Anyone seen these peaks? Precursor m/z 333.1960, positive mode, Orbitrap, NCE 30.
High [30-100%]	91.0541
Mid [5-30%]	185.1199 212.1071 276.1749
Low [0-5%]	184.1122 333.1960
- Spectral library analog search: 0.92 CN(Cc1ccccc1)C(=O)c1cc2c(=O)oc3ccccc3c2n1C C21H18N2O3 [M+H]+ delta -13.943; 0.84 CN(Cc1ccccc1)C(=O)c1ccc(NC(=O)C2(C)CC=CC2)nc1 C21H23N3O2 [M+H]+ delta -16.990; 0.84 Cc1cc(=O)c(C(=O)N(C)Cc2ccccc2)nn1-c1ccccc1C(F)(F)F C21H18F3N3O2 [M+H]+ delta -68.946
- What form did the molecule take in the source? [M+H]+
- Exact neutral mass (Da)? 332.1889
- Predicted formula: C22H24N2O
- PRECURSOR_FORMULA: C22H25N2O+
- Peak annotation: 212.1071 C14H14NO+; 185.1199 C13H15N+; 91.0541 C7H7+
- In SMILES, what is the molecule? Cc1ccc(-c2cc(C(=O)N(C)Cc3ccccc3)c(C)[nH]2)cc1C
